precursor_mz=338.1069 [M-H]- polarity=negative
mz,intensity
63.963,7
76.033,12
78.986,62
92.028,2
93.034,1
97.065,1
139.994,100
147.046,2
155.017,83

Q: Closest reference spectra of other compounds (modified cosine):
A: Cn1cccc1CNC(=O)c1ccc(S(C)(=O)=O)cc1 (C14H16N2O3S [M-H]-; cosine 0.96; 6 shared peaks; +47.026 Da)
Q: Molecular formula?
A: C16H21NO5S
Q: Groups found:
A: carboxylic acid, amide, sulfone, benzene ring
Q: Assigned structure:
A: CC1(NC(=O)c2ccc(S(C)(=O)=O)cc2)CCCCC1C(=O)O
Q: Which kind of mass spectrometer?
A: Bruker timsTOF Pro 2
Q: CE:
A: 60 eV
Q: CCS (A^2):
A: 184.7
